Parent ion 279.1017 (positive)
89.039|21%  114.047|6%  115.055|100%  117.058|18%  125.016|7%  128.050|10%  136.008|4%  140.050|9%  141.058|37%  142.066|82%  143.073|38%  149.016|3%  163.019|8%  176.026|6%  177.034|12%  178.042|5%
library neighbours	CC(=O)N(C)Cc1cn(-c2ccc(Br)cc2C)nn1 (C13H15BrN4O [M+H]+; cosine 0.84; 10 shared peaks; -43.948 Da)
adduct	[M+H]+
neutral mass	278.0934
formula	C13H15ClN4O
fragments	125.016 C7H6Cl+, 89.039 C7H5+
smiles	CC(=O)N(C)Cc1cn(-c2ccc(Cl)cc2C)nn1
instrument	Bruker timsTOF Pro 2
collision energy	60 eV
ccs	165.1
